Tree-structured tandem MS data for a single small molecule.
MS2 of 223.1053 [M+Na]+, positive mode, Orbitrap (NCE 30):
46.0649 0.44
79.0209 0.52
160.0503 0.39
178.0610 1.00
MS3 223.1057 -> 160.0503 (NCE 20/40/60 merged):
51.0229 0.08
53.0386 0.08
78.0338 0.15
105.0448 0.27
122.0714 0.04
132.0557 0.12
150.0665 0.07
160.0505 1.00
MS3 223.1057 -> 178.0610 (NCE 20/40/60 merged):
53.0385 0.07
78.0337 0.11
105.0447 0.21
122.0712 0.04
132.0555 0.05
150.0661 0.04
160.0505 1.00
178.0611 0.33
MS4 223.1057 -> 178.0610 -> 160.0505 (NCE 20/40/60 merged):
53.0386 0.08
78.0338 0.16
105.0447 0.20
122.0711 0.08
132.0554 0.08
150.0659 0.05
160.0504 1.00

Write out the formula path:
C9H16N2NaO3+ -(CH5N2)-> C8H11NaO3+ -(H2O)-> C8H9NaO2+
1. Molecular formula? C9H16N2O3
2. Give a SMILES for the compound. CN(C)C(=O)N1CCC(C(=O)O)CC1
3. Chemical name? 1-(dimethylcarbamoyl)piperidine-4-carboxylic acid
